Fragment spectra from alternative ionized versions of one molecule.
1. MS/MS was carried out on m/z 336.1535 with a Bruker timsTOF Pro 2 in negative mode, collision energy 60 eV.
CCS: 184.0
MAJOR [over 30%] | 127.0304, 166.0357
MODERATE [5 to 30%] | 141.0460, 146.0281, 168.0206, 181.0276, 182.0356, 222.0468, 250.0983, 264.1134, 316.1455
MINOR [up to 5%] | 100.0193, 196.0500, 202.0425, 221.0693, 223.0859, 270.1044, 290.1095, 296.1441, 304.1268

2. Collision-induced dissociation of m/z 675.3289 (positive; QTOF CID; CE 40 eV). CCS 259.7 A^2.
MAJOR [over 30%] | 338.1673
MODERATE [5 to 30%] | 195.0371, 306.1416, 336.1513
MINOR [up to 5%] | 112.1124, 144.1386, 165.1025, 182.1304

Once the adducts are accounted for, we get 337.1608 from 336.1535 as [M-H]-, 337.1608 from 675.3289 as [2M+H]+.
Based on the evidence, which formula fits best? C17H21F2N3O2. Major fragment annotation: from the [2M+H]+ precursor, 338.1673 C17H22F2N3O2+; 336.1513 C17H20F2N3O2+; 306.1416 C16H18F2N3O+. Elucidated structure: COC1CCN(C(=O)c2ccc3[nH]c(C(F)F)nc3c2)CC1(C)C.
